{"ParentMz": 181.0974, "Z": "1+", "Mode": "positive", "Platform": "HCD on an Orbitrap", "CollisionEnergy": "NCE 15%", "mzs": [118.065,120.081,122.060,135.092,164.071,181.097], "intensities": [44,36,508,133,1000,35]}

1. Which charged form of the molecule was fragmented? [M+H]+
2. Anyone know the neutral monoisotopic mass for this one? 180.0899
3. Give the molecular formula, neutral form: C9H12N2O2
4. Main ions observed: 164.071 C9H10NO2+; 135.092 C8H11N2+; 120.081 C8H10N+; 118.065 C8H8N+
5. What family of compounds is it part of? Organic acids and derivatives > Carboxylic acids and derivatives > Amino acids, peptides, and analogues
6. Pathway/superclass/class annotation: Amino acids and Peptides; Small peptides; Aminoacids
7. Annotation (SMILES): Nc1ccc(CC(N)C(=O)O)cc1
8. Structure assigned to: 4-Amino-L-Phenylalanine
9. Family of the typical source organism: Streptomycetaceae
